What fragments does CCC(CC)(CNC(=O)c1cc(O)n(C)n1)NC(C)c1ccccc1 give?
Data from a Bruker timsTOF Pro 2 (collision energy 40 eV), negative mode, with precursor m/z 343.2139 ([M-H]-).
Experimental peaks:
343.2148	100
208.1091	36
209.1045	27
97.0405	21
153.0536	20
125.0357	10
222.1236	5
328.1896	3
CCS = 194.2
